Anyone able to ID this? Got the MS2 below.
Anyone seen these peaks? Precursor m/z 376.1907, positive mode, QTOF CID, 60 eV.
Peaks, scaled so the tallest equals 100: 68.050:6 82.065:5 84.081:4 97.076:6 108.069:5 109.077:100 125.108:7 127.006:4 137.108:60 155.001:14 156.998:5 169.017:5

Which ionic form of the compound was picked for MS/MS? [M+H]+. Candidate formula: C19H26ClN5O. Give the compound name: 3-chloro-N-[(1-ethyl-3,5-dimethyl-1H-pyrazol-4-yl)methyl]-5-(piperidine-1-carbonyl)pyridin-2-amine. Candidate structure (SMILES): CCn1nc(C)c(CNc2ncc(C(=O)N3CCCCC3)cc2Cl)c1C.
